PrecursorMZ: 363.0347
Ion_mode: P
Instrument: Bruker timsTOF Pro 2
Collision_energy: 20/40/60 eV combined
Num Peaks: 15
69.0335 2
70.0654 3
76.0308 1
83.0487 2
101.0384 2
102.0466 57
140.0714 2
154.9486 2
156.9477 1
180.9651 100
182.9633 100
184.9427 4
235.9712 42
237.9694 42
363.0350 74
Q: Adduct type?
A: [M+H]+
Q: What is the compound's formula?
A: C16H15BrN2O3
Q: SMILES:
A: CC1(C)CC(=O)N(Cc2ncc(-c3ccc(Br)cc3)o2)C1=O
